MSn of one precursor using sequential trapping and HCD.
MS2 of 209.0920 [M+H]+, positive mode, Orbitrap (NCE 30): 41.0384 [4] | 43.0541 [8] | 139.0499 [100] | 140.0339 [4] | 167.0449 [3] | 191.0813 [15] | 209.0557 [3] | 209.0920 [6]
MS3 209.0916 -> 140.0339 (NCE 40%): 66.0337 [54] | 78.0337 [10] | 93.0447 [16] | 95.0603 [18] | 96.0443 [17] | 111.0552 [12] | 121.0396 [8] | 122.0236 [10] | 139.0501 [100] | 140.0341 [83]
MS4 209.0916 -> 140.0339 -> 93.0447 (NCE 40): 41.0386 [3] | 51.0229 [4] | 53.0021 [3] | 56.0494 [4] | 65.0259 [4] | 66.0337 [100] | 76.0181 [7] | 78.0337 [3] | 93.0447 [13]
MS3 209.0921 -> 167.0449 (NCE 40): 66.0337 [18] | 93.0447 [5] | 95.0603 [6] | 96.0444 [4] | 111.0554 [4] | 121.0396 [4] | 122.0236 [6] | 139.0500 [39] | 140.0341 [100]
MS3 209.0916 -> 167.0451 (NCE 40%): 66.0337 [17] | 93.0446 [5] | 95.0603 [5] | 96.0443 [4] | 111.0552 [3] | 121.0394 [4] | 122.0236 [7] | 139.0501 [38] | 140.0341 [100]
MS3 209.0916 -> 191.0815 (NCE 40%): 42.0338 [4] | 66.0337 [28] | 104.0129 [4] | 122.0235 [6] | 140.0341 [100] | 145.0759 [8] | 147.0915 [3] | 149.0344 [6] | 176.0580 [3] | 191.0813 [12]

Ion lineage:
C10H13N2O3+ -(C3H6)-> C7H7N2O3+
C10H13N2O3+ -(C3H6)-> C7H7N2O3+
C10H13N2O3+ -(H2O)-> C10H11N2O2+
formula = C10H12N2O3
smiles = CC(C)C(=O)Nc1cc(C(=O)O)ccn1
name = 2-isobutyramidoisonicotinic acid
